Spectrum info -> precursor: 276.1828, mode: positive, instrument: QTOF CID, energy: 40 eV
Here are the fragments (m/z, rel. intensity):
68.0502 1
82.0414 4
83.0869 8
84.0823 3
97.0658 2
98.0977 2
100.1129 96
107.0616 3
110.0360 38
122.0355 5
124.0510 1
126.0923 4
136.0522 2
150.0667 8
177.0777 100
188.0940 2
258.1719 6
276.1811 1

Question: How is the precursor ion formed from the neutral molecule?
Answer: [M+H]+
Question: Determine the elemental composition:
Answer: C14H21N5O
Question: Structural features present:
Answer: nitrile, urea, pyrrolidine, pyrazole
Question: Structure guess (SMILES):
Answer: CC1(C)CCN(C(=O)Nc2ccn(CCCC#N)n2)C1
